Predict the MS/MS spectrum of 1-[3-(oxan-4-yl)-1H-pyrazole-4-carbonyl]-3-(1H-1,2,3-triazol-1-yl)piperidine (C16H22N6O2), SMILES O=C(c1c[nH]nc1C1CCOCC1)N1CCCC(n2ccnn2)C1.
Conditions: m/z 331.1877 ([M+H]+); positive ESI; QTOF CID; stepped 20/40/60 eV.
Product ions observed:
84.0809 , 537 "C5H10N+"
106.0654 , 231 "C7H8N+"
107.0623 , 107 "C6H7N2+"
133.0766 , 721 "C8H9N2+"
151.0874 , 109 "C8H11N2O+"
153.1141 , 345 "C7H13N4+"
161.0716 , 104 "C9H9N2O+"
179.0822 , 999 "C9H11N2O2+"
262.1554 , 220 "C14H20N3O2+"
331.1884 , 508 "C16H23N6O2+"
Ion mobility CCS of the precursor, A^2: 169.3
